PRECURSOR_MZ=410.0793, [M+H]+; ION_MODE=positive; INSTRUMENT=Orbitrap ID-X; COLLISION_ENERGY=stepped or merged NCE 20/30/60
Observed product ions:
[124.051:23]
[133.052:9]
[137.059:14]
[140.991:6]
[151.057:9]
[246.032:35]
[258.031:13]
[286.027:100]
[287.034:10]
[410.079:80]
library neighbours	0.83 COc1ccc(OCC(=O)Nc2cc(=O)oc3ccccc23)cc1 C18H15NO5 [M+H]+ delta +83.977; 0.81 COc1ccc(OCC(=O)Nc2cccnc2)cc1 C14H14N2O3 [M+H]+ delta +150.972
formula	C22H16ClNO5
smiles	COc1ccc(OCC(=O)Nc2ccc3c(=O)c4cccc(Cl)c4oc3c2)cc1
